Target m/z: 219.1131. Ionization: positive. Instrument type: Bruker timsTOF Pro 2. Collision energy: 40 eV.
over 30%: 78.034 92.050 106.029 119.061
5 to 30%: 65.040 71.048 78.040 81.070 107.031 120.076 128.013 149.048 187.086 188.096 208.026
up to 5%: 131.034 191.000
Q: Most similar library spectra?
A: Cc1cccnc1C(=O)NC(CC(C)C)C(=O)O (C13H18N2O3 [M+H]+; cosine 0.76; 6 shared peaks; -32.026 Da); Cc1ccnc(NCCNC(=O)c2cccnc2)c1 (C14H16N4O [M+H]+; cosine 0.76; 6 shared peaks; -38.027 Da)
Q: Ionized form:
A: [M+H-CH3OH]+
Q: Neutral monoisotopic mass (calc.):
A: 250.1317
Q: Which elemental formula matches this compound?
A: C13H18N2O3
Q: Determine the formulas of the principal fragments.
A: 119.061 C7H7N2+, 106.029 C6H4NO+, 78.034 C5H4N+
Q: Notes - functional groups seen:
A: amide, methoxy, pyridine, pyrrolidine
Q: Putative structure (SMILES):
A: COCC1CC(OC)CN1C(=O)c1ccncc1
